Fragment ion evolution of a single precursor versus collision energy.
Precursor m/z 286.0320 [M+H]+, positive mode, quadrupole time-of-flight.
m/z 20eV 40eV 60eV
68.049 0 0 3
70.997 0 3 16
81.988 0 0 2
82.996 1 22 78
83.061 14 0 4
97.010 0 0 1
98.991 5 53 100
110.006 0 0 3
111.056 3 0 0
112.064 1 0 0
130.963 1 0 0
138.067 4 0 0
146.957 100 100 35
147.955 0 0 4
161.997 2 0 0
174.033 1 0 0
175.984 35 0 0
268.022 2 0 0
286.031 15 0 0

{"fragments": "175.984 C5H6NO2S2+, 146.957 C4H3O2S2+, 83.061 C4H7N2+, 82.996 C4H3S+", "formula": "C10H11N3O3S2", "smiles": "O=S(=O)(NCc1nc(C2CC2)no1)c1cccs1", "name": "N-[(3-cyclopropyl-1,2,4-oxadiazol-5-yl)methyl]thiophene-2-sulfonamide"}
